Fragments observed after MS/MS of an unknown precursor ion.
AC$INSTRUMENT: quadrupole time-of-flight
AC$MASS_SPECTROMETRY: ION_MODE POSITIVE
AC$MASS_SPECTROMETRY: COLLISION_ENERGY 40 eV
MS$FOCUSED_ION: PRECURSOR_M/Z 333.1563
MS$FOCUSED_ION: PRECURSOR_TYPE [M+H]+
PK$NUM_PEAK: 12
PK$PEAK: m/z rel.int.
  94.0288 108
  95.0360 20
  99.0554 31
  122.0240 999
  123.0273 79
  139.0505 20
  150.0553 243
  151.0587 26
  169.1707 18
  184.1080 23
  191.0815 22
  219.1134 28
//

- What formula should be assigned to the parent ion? C16H21N4O4+
- For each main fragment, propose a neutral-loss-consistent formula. 150.0553 C8H8NO2+; 122.0240 C6H4NO2+; 94.0288 C5H4NO+
- Suggest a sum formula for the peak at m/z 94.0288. C5H4NO+
- Chemical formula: C16H20N4O4
- Degree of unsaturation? 9
- Assigned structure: O(CC)c1ccc(C(=O)NC2COCC2Oc2cnn(C)c2)cn1
